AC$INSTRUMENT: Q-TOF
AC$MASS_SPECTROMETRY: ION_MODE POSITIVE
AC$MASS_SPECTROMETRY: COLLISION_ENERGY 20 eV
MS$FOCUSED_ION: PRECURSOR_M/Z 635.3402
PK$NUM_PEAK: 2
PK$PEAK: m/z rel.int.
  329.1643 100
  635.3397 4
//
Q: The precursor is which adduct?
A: [2M+Na]+
Q: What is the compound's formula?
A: C17H23FN2O2
Q: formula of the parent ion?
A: C34H46F2N4NaO4+
